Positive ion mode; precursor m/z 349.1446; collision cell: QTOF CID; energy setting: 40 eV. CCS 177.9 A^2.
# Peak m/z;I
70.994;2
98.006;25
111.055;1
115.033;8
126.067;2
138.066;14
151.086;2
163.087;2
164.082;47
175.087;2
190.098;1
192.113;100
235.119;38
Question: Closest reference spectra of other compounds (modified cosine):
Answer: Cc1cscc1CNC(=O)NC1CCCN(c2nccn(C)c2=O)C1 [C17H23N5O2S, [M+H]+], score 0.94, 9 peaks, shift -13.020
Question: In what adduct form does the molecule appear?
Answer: [M+H]+
Question: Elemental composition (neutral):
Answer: C15H20N6O2S
Question: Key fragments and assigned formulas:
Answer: 235.119 C11H15N4O2+, 192.113 C10H14N3O+, 164.082 C8H10N3O+, 138.066 C6H8N3O+, 98.006 C4H4NS+
Question: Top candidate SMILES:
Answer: Cn1ccnc(N2CCCC(NC(=O)NCc3cscn3)C2)c1=O
